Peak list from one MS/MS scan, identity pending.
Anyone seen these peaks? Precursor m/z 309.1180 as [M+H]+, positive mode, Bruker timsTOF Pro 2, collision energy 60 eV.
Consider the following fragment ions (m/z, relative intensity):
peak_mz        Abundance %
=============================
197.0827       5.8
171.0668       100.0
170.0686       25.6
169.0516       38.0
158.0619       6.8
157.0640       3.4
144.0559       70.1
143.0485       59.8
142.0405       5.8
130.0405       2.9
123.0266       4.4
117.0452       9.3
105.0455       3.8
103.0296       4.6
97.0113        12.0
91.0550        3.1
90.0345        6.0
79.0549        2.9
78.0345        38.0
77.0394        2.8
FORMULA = C17H16N4S
GROUPS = aniline nitrogen; nitrile; pyridine; piperidine; thiophene; imidazole
SMILES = c1(N2CCC(c3ccsc3)CC2)nc2ccccn2c1C#N
